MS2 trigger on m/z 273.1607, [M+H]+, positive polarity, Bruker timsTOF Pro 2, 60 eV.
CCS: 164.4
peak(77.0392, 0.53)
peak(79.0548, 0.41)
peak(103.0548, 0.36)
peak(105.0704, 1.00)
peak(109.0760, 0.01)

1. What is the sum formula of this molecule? C16H20N2O2
2. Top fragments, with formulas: 105.0704 C8H9+; 103.0548 C8H7+; 79.0548 C6H7+; 77.0392 C6H5+
3. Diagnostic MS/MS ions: 77.0392 = phenyl
4. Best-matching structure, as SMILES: Cc1ccc(Cn2nc(C)c(CCC(=O)O)c2C)cc1
